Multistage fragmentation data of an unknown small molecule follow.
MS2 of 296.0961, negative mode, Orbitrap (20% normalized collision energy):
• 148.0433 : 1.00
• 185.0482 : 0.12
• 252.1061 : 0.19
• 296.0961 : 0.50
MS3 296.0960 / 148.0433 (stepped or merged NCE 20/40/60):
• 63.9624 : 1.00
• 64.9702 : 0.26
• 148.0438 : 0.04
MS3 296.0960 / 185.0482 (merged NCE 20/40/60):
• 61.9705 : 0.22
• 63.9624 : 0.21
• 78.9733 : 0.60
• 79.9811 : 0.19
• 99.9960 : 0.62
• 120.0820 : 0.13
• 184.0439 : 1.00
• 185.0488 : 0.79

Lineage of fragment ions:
C14H18NO4S-, minus C9H8O2 gives C5H10NO2S-
- What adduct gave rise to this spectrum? [M-H]-
- Formula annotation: C14H19NO4S
- Structure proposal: C=CCC(C)NS(=O)(=O)c1cc(C(=O)O)cc(C)c1C
